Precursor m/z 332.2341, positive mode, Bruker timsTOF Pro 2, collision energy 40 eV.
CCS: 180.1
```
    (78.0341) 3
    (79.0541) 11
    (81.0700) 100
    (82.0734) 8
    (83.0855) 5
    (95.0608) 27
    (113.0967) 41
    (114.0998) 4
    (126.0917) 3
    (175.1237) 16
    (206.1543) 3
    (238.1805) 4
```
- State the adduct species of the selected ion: [M+H]+
- So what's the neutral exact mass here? 331.2260
- Formula: C19H29N3O2
- Note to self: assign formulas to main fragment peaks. 238.1805 C14H24NO2+; 175.1237 C11H15N2+; 126.0917 C7H12NO+; 113.0967 C7H13O+; 95.0608 C5H7N2+; 83.0855 C6H11+; 81.0700 C6H9+; 79.0541 C6H7+
- 2D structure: COCC1(C(=O)NC2CCC(Nc3ccccn3)CC2)CCCC1
- Identified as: 1-(methoxymethyl)-N-[(1r,4r)-4-[(pyridin-2-yl)amino]cyclohexyl]cyclopentane-1-carboxamide
